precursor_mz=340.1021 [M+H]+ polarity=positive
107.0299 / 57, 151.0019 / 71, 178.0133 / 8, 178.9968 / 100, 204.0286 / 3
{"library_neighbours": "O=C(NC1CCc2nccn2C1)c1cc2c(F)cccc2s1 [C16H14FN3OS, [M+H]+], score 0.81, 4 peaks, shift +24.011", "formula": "C16H18FNO4S", "groups": "ester, amide, methoxy, benzene ring, thiophene, aryl fluoride", "smiles": "CCOC(=O)C(CCOC)NC(=O)c1cc2cc(F)ccc2s1", "name": "ethyl 2-[(5-fluoro-1-benzothiophen-2-yl)formamido]-4-methoxybutanoate", "instrument": "Bruker timsTOF Pro 2", "collision_energy": "60 eV", "ccs": "178.0"}
